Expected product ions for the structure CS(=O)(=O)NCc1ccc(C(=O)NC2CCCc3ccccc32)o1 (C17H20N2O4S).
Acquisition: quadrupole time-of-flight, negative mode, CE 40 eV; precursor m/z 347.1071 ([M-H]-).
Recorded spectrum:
- >30%: 93.998 [CH4NO2S-] 109.018 [C5H3NO2-] 78.987 [CH3O2S-] 110.026 [C5H4NO2-]
- 5-30%: 63.964 [O2S-] 78.974 [HNO2S-] 240.101 [C15H14NO2-] 196.113 [C14H14N-] 174.024 [C6H8NO3S-]
- <5%: 64.020 [C4H2N-] 146.028 [C5H8NO2S-] 65.028 [C4H3N-] 91.055 [C7H7-]
Collision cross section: 184.1
